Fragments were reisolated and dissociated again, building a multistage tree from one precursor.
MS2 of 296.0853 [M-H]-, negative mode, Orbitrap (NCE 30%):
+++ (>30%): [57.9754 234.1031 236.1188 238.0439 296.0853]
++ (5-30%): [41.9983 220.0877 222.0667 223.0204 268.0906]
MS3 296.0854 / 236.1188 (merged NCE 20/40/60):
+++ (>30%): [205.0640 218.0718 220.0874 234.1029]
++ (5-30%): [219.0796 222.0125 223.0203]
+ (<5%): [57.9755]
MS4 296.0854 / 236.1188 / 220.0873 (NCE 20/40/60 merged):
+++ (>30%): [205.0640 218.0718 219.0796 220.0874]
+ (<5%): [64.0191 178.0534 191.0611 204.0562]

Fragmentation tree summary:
C16H14N3OS-, minus COS gives C15H14N3-, minus CH4 gives C14H10N3-
Q: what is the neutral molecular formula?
C16H15N3OS
Compound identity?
Tanaproget
Output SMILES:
Cn1c(C#N)ccc1-c1ccc2c(c1)C(C)(C)OC(=S)N2
